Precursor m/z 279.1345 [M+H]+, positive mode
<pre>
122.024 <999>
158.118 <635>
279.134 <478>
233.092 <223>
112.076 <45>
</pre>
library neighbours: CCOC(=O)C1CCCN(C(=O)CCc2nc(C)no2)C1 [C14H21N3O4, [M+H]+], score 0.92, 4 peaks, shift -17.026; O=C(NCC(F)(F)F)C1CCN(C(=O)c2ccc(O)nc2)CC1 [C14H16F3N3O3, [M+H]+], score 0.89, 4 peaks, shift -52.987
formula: C14H18N2O4
fragments: 233.092 C12H13N2O3+; 158.118 C8H16NO2+; 122.024 C6H4NO2+; 112.076 C6H10NO+
neutral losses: C2H6O (ethanol) to 233.092
groups: ester; amide; pyridine; piperidine
smiles: Oc1ncccc1C(=O)N1CCCC(C(=O)OCC)C1
instrument: Bruker timsTOF Pro 2
collision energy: 20 eV
ccs: 161.1
